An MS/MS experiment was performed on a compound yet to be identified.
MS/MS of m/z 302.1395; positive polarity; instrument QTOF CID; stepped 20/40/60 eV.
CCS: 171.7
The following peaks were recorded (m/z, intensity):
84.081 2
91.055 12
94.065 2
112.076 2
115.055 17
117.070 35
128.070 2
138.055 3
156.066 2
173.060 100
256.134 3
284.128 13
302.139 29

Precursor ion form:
[M+H]+
Formula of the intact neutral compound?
C17H19NO4
Putative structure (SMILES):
Cc1cc2cc(C(=O)N3CCCC(C(=O)O)C3)oc2cc1C
